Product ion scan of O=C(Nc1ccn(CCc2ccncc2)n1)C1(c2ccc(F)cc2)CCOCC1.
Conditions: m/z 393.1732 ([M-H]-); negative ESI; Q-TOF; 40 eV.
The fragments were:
108.021:100 177.072:6 179.086:25 179.094:5 288.115:94 289.124:4
Ion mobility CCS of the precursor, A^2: 200.2
